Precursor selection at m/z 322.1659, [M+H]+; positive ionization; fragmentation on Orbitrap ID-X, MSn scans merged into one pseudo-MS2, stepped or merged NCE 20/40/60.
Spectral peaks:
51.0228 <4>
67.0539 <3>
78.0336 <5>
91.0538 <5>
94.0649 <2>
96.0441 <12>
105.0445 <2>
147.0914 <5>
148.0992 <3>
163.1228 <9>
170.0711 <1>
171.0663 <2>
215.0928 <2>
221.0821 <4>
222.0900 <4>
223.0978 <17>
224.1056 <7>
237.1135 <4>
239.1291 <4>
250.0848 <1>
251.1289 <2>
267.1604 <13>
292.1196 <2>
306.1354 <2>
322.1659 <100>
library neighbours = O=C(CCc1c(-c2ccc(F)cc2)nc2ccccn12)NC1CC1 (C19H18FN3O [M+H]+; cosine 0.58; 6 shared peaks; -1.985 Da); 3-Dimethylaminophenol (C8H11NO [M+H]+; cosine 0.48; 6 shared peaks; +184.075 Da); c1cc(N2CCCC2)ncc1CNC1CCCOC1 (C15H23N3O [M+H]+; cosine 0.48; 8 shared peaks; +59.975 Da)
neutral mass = 321.1590
formula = C18H19N5O
groups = amide, pyridine, pyrazole, pyrimidine
name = N-CYCLOPROPYL-7-(PROPAN-2-YL)-2-(PYRIDIN-2-YL)PYRAZOLO[1,5-A]PYRIMIDINE-5-CARBOXAMIDE
smiles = CC(C)c1cc(C(=O)NC2CC2)nc2cc(-c3ccccn3)nn12
